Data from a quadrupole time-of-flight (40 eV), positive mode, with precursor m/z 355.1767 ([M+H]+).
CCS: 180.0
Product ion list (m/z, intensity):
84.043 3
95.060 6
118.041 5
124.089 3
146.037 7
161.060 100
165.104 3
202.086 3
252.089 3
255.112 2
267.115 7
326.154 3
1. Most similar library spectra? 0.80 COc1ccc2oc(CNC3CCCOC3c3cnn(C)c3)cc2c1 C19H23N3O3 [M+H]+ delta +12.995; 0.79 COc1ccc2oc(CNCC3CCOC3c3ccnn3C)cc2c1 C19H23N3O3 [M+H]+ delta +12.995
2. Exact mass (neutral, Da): 354.1692
3. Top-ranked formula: C19H22N4O3
4. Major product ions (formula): 326.154 C18H20N3O3+; 267.115 C16H15N2O2+; 165.104 C9H13N2O+; 161.060 C10H9O2+; 146.037 C7H4N3O+; 118.041 C6H4N3+; 95.060 C5H7N2+
5. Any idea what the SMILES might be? O(C)c1ccc2oc(CNC3CCC(=O)NC3c3cnn(C)c3)cc2c1
